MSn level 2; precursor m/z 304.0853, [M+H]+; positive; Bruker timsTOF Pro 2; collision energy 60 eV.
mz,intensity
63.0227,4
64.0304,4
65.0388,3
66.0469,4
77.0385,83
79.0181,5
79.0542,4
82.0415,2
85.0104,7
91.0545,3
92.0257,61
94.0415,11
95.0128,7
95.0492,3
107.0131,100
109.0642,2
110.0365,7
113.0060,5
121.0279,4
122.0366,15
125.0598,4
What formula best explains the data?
C12H17NO6S
Functional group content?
carboxylic acid; methoxy; sulfonamide; benzene ring
What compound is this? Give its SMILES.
O=C(O)CCN(C)S(=O)(=O)c1c(OC)cccc1OC
